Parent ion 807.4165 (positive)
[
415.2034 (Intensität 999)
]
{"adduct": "[2M+Na]+", "formula": "C21H32N2O3S", "instrument": "Bruker timsTOF Pro 2", "collision_energy": "40 eV", "ccs": "284.7"}
